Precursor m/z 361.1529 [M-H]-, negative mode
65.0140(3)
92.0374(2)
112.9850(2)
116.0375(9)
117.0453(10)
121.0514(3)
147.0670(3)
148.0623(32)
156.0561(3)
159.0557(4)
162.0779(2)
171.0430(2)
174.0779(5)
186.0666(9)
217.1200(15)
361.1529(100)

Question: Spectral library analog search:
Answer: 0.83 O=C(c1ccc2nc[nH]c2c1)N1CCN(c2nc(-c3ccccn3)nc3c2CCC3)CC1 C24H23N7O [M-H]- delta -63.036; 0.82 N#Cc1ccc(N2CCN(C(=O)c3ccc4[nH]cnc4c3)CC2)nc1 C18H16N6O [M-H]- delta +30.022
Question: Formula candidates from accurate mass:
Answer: C18H18N8O (-0.5 ppm), C13H27FO10 (+3.7 ppm), C12H28FN2O7P (-4.5 ppm), C14H26ClF3N2O3 (+4.9 ppm); 35 CHNOPSFCl formulas within 5 ppm
Question: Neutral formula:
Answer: C18H18N8O
Question: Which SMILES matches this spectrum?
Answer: Cn1ncc2c(N3CCN(C(=O)c4ccc5nc[nH]c5c4)CC3)ncnc21
Question: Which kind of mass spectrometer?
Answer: Orbitrap ID-X
Question: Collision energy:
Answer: stepped or merged NCE 20/60
